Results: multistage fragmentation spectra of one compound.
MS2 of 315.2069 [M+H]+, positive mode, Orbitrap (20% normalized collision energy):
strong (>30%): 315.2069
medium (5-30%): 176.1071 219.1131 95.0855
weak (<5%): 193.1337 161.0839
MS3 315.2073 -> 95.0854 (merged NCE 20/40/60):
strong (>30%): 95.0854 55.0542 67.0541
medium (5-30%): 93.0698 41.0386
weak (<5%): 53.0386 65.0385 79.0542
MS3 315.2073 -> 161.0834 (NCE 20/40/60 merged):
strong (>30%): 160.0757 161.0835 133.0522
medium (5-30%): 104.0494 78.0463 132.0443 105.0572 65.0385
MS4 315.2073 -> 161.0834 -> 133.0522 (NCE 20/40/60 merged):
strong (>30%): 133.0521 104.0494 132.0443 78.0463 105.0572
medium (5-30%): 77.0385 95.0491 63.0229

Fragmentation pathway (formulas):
C19H27N2O2+ -(C12H16N2O2)-> C7H11+
C19H27N2O2+ -(C9H16NO)-> C10H11NO+ -(C2H4)-> C8H7NO+
1. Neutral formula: C19H26N2O2
2. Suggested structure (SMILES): COc1ccccc1N1CCC(NC(=O)C(C2CC2)C2CC2)C1
